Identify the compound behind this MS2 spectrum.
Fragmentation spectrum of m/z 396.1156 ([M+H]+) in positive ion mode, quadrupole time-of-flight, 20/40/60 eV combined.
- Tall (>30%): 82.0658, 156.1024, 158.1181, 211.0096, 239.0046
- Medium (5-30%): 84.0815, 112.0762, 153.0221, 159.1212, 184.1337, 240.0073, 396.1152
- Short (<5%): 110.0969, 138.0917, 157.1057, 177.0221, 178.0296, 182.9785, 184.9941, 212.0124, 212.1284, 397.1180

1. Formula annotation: C18H22ClN3O3S
2. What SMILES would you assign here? CCOC(=O)C1CCN(C(=O)C(C)Sc2nc3ccc(Cl)cc3[nH]2)CC1
